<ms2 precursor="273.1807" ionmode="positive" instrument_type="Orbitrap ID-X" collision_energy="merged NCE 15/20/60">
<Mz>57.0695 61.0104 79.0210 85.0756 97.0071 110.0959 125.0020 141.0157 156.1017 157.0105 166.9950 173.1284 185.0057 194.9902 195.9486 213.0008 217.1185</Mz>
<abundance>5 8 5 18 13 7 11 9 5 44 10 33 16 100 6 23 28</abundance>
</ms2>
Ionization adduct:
[M+H]+
neutral_monoisotopic_mass:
272.1736
Predicted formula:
C13H24N2O4
Candidate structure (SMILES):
C1CN(C(=O)OC(C)(C)C)CCC1CC(N)C(=O)O
